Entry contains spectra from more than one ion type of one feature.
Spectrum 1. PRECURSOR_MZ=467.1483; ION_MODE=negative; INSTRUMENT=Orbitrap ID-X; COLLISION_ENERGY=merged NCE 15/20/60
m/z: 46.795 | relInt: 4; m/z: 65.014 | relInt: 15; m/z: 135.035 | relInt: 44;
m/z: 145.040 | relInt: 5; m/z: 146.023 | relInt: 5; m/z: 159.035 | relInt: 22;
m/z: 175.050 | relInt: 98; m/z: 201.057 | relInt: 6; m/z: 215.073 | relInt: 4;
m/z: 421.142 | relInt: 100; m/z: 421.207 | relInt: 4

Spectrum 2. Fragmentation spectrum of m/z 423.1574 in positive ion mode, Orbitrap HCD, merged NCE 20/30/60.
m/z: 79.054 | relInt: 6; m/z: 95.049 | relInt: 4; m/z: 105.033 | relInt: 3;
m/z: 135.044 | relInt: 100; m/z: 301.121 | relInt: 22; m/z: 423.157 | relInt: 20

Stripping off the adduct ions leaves 422.1501 from 467.1483 as [M+HCOO]-; 422.1501 from 423.1574 as [M+H]+.
FORMULA	C21H19FN6O3
FRAGMENTS	from the [M+H]+ precursor, 301.121 C14H14FN6O+, 135.044 C8H7O2+, 95.049 C6H7O+, 79.054 C6H7+
SMILES	OCCNc1nc(NCc2ccc3c(c2)OCO3)nc2c1cnn2-c1ccc(F)cc1
